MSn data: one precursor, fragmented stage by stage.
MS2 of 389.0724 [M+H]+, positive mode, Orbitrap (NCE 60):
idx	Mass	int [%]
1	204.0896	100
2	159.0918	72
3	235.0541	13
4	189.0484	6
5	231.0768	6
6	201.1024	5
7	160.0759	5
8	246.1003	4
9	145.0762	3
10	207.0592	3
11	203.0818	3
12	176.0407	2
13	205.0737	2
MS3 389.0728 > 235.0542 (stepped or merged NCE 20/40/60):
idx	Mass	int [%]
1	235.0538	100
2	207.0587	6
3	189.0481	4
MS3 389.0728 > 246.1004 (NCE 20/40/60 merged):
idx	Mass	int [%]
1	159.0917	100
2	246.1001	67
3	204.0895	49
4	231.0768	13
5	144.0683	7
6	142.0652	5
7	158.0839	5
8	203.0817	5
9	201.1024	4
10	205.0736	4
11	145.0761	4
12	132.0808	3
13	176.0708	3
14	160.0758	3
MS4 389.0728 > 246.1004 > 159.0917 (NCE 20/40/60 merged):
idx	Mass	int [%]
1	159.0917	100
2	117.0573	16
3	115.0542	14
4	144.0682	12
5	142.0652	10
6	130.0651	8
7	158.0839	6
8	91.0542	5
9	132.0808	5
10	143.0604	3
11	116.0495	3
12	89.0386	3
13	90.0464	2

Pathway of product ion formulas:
C19H18ClN2O3S+ -(C6H4ClS)-> C13H14N2O3+ -(C3H3O3)-> C10H11N2+
Q: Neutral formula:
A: C19H17ClN2O3S
Q: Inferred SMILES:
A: CC(=O)Nc1cccc2c1c(Sc1ccc(Cl)cc1)c(C)n2CC(=O)O
